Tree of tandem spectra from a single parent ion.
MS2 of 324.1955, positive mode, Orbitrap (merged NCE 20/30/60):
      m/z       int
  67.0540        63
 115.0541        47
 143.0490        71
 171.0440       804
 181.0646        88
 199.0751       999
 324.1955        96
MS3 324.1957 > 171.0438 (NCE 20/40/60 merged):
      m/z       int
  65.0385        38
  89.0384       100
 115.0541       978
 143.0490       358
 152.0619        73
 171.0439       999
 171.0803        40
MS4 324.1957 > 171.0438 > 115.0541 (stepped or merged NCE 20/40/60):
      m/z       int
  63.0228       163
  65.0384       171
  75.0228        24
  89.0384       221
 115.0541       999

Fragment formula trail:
C21H26NO2+ -(C10H19N)-> C11H7O2+ -(C2O2)-> C9H7+
Note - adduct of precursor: [M+H]+. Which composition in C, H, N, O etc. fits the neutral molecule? C21H25NO2. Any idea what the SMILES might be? c1cc(OCC)c(C(=O)NCCC2=CCCCC2)c2ccccc12.
